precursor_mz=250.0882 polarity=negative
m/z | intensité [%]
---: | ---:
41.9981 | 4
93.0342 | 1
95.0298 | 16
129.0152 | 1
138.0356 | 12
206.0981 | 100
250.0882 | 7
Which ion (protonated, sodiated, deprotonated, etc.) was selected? [M-H]-
Monoisotopic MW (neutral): 251.0958
Based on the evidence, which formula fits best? C13H14FNO3
Any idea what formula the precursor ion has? C13H13FNO3-
Diagnostic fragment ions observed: 41.9981 = cyanate
Proposed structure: c1(F)ccc(C(=O)N2CCCC(C(=O)O)C2)cc1
Name: 1-(4-fluorobenzoyl)piperidine-3-carboxylic Acid
Instrument: Orbitrap ID-X
CE: NCE 30%
